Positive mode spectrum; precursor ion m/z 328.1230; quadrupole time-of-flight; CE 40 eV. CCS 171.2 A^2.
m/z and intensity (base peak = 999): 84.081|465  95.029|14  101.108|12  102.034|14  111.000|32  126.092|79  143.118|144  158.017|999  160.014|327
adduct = [M+H]+
formula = C15H19ClFN3O2
smiles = C(C)(=O)NC1CCCN(C(=O)CNc2c(F)cccc2Cl)C1
